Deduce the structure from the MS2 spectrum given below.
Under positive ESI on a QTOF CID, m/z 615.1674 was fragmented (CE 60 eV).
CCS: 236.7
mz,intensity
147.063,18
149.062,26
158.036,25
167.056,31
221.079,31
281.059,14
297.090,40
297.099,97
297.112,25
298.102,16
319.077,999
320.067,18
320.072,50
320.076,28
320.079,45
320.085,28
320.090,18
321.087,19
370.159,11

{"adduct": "[2M+Na]+", "formula": "C13H11F3N4O", "smiles": "O=C(c1nnc2ccccc2n1)N1CCCC1C(F)(F)F"}
